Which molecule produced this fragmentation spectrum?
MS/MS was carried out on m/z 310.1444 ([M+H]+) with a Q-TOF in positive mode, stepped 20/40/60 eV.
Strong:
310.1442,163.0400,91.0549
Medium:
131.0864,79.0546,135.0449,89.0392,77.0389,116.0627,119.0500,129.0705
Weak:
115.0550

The [M+H]+ assignment implies a neutral mass of 310.1444 - 1.0073 = 309.1371 Da.
Formula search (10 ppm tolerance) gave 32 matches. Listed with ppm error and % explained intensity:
C16H20FNO4 -1.7 ppm, 100%
C19H19NO3 +2.0 ppm, 100%
C16H23NO3S -8.9 ppm, 100%
Rather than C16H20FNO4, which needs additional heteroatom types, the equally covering C19H19NO3 is selected (+2.0 ppm, RDBE 11).
Reading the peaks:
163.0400 C9H7O3+, loss of C10H13N
135.0449 C8H7O2+, loss of C11H13NO
131.0864 C10H11+, loss of C9H9NO3
91.0549 C7H7+, loss of C12H13NO3; benzyl/tropylium
79.0546 C6H7+, loss of C13H13NO3
Candidate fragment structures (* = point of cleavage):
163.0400 *C(=O)c1cccc(CC(=O)O)c1
135.0449 *c1cccc(CC(=O)O)c1
131.0864 *Cc1ccccc1CC(*)C
Candidate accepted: CC1Cc2ccccc2CN1C(=O)c1cccc(CC(=O)O)c1, C19H19NO3.
